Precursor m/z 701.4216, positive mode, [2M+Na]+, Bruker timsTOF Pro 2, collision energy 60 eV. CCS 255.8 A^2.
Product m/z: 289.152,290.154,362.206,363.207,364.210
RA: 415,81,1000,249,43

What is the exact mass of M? 339.2158. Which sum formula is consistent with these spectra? C17H29N3O4. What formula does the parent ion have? C34H58N6NaO8+. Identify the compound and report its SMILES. CNC(=O)CC1(O)CCCN(C(=O)C2(NC(C)=O)CCCCC2)C1.
